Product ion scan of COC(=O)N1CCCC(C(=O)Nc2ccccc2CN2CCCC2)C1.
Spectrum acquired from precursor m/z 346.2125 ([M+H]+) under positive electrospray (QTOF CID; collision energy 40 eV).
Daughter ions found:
strong (>30%): 132.045 [C8H6NO+] 142.087 [C7H12NO2+] 243.113 [C14H15N2O2+]
medium (5-30%): 72.081 [C4H10N+] 106.066 [C7H8N+] 118.066 [C8H8N+] 130.066 [C9H8N+] 146.061 [C9H8NO+] 146.097 [C10H12N+] 158.061 [C10H8NO+] 172.113 [C12H14N+] 174.092 [C11H12NO+] 186.092 [C12H12NO+] 199.123 [C13H15N2+] 200.108 [C13H14NO+] 201.105 [C12H13N2O+] 215.118 [C13H15N2O+] 275.140 [C15H19N2O3+]
weak (<5%): 144.081 [C10H10N+] 172.076 [C11H10NO+]
